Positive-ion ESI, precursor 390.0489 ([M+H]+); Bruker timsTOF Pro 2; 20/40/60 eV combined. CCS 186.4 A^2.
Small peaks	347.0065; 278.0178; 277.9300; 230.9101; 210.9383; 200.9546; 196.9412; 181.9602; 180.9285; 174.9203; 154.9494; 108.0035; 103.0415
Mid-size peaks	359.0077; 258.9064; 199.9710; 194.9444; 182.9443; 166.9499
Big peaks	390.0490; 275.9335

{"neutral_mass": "389.0409", "precursor_ion": "C14H21BrN3O3S+", "fragments": "359.0077 C13H16BrN2O3S+, 278.0178 C13H13BrNO+, 275.9335 C8H7BrNO3S+, 258.9064 C8H4BrO3S+, 230.9101 C7H4BrO2S+, 194.9444 C8H4BrO+, 181.9602 C7H5BrN+, 166.9499 C7H4Br+", "formula": "C14H20BrN3O3S", "smiles": "CNC1CCN(C(=O)c2cc(Br)cc(S(N)(=O)=O)c2C)CC1"}
